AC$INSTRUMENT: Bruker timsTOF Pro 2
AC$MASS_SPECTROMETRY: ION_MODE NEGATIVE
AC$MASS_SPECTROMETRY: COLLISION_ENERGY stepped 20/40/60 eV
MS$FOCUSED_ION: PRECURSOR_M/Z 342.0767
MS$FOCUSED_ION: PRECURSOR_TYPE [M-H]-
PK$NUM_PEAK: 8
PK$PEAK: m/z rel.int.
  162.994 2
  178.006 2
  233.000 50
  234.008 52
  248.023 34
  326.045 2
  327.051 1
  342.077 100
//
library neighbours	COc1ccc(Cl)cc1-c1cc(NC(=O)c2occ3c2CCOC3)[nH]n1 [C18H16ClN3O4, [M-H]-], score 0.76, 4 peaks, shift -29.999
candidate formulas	C16H14ClN5O2 (+1.1 ppm), C13H18Cl2F3N3 (+2.9 ppm), C10H15F6NO5 (-4.3 ppm), C9H10F5N7O2 (+6.9 ppm), C10H19Cl2N5O4 (+7.5 ppm); 86 CHNOPSFCl formulas within 10 ppm
formula	C16H14ClN5O2
precursor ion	C16H13ClN5O2-
groups	amide; methoxy; benzene ring; pyrazole; pyrimidine; aryl chloride
smiles	COc1ccc(Cl)cc1-c1cc(NC(=O)c2ccnc(C)n2)[nH]n1
name	N-[3-(5-chloro-2-methoxyphenyl)-1H-pyrazol-5-yl]-2-methylpyrimidine-4-carboxamide
